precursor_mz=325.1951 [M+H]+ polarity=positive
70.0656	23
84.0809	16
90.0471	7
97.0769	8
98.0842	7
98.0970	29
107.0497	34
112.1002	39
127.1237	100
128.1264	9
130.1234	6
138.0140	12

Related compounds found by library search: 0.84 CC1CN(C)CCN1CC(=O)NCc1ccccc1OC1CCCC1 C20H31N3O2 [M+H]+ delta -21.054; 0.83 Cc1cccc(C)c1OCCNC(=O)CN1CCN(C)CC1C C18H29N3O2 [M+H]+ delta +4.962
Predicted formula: C17H28N2O2S
Calculated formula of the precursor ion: C17H29N2O2S+
Q: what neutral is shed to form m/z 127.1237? C10H14O2S
Molecular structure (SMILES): COCCN1C(C)CN(Cc2ccc(S(C)=O)cc2)CC1C
Which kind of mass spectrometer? Bruker timsTOF Pro 2
Energy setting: 60 eV
CCS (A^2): 185.9
